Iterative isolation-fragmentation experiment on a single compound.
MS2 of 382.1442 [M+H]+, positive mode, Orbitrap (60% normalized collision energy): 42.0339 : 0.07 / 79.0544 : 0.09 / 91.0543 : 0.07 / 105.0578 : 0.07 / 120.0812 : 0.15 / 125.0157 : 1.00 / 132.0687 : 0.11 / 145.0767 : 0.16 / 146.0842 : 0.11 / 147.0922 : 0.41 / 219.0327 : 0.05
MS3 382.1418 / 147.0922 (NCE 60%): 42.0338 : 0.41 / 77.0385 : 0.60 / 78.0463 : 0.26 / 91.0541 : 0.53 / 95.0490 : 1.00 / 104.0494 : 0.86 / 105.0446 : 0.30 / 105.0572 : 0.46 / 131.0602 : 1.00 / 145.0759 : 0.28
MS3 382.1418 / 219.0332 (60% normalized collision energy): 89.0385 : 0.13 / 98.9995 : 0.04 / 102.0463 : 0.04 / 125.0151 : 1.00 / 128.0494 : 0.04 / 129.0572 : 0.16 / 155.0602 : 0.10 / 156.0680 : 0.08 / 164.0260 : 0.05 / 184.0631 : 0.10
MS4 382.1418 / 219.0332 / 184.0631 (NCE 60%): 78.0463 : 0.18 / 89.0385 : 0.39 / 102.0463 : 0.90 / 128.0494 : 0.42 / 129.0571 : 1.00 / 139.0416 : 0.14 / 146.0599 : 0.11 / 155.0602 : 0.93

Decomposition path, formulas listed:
C20H21ClN5O+, minus C11H10ClN3O gives C9H11N2+
C20H21ClN5O+, minus C9H13N3 gives C11H8ClN2O+, minus Cl gives C11H8N2O+
1. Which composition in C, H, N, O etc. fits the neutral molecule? C20H20ClN5O
2. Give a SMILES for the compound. c1cc(Cl)ccc1Cn1ccc(C(=O)NN=Cc2ccc(N(C)C)cc2)n1
3. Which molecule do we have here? 1-(4-chlorobenzyl)-N'-[4-(dimethylamino)benzylidene]-1H-pyrazole-3-carbohydrazide
